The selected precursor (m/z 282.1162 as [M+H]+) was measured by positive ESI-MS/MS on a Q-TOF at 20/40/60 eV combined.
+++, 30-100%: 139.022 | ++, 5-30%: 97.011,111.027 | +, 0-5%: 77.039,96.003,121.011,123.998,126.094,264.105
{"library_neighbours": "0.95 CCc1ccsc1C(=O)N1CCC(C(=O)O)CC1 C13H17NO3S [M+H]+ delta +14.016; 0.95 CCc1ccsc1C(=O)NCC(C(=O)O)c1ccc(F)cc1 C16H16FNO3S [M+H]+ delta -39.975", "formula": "C14H19NO3S", "smiles": "c1cc(CC)c(C(=O)N(CC(C)C(=O)O)C2CC2)s1"}
